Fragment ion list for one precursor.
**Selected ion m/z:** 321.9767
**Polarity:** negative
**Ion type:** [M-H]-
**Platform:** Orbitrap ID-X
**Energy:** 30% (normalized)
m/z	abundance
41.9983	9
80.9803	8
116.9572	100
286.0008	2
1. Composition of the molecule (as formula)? C14H10ClNO2S2
2. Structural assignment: O=C(NCc1ccc(-c2ccsc2)o1)c1ccc(Cl)s1
